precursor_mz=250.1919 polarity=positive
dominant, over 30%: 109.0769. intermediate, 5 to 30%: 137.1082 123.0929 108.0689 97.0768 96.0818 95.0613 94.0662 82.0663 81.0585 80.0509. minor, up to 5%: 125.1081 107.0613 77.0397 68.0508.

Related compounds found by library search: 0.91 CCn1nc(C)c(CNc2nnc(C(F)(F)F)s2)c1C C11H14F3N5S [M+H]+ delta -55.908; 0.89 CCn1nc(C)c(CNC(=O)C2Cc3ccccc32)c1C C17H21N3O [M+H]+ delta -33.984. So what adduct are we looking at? [M+H]+. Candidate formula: C14H23N3O. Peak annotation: 109.0769 C6H9N2+; 108.0689 C6H8N2+; 96.0818 C6H10N+; 94.0662 C6H8N+; 82.0663 C5H8N+. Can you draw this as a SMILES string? CCn1nc(C)c(CNC(=O)C2CC2(C)C)c1C. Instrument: Bruker timsTOF Pro 2. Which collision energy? 60 eV. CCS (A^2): 163.7.
